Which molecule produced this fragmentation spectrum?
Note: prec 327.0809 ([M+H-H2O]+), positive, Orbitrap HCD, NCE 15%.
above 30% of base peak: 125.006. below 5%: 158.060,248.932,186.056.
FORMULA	C17H16N2O4S
SMILES	c1cc(C(=O)CC2(O)C(=O)N(CC(N)=O)c3ccccc32)sc1C
